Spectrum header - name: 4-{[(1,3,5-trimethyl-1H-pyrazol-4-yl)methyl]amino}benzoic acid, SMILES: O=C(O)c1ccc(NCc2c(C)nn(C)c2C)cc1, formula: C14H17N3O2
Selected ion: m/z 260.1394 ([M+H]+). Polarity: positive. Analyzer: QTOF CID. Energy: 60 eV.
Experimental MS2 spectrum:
Big peaks at m/z 82.0654	94.0657	123.0920.
Mid-size peaks at m/z 67.0418	77.0388	80.0494	108.0685	109.0759.
